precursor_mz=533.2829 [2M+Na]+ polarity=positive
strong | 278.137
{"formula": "C13H21NO4", "fragments": "278.137 C13H21NNaO4+", "instrument": "Bruker timsTOF Pro 2", "collision_energy": "20 eV", "ccs": "215.1"}
